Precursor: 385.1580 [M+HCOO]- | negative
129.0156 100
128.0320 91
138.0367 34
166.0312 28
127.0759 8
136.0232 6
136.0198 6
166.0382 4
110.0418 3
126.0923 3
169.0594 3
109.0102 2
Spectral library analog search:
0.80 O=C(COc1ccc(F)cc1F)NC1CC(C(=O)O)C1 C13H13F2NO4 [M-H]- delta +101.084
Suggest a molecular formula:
C17H22F2N2O3
Annotated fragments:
166.0312 C8H5FNO2-, 129.0156 C6H3F2O-
Translate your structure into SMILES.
O=C(COc1cc(F)ccc1F)NCCNC(=O)C1CCCCC1
Instrument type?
Bruker timsTOF Pro 2
CE:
60 eV
Collision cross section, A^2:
192.6
